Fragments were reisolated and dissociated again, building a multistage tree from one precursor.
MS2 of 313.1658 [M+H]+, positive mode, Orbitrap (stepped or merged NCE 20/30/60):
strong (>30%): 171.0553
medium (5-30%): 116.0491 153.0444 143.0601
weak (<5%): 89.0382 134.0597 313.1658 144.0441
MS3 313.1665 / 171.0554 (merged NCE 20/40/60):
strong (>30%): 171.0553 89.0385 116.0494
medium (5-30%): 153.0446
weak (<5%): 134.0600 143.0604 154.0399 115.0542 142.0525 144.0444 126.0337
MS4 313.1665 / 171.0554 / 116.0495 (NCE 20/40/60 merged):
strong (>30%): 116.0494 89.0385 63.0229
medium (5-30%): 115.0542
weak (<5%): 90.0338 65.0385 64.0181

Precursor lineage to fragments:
C17H21N4O2+, minus C7H14N2O gives C10H7N2O+, minus C2HNO gives C8H6N+
Give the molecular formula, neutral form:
C17H20N4O2
Best-matching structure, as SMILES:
C(C)(=O)N1CCC(NC(=O)c2ccccc2-c2cn[nH]c2)CC1
